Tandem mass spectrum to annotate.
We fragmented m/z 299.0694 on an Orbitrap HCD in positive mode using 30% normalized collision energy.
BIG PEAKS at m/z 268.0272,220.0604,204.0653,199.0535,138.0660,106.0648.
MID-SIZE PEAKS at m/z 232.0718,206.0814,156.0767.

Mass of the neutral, [M+H]+ basis: 299.0694 - 1.0073 = 298.0621 Da
formula_candidates=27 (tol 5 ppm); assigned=C12H14N2O5S; error=-0.7 ppm; rdbe=7
Product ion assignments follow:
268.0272 C11H10NO5S+, loss of methylamine (CH5N)
206.0814 C11H12NO3+, loss of CH3NO2S
204.0653 C11H10NO3+, loss of CH5NO2S
199.0535 C8H11N2O2S+, loss of C4H4O3
106.0648 C7H8N+, loss of C5H7NO5S
Here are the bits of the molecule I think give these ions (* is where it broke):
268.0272 *S(=O)(=O)c1ccc(N2CC(C(=O)O)CC2=O)cc1
206.0814 *c1ccc(N2CC(C(=O)O)CC2=O)cc1
204.0653 *c1ccc(N2CC(C(=O)O)CC2=O)cc1
199.0535 *CN(*)c1ccc(S(=O)(=O)NC)cc1
Candidate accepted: CNS(=O)(=O)c1ccc(N2CC(C(=O)O)CC2=O)cc1, C12H14N2O5S.
